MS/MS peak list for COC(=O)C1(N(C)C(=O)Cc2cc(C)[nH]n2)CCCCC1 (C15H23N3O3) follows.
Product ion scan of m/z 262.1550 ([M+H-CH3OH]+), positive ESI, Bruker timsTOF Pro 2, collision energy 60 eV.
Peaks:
95.0610[100] C5H7N2+
112.1127[82] C7H14N+
81.0707[16] C6H9+
70.0659[15] C4H8N+
79.0549[10] C6H7+
97.0894[3] C6H11N+
77.0393[3] C6H5+
96.0816[3] C6H10N+
